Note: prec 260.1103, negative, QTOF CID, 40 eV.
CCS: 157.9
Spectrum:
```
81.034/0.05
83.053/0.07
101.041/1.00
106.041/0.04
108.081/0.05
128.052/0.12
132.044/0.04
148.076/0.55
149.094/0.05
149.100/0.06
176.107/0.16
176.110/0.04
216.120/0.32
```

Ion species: [M-H]-
Suggest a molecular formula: C12H17F2NO3
Output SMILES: O=C(O)C1CCCN(C(=O)C2(C(F)F)CCC2)C1
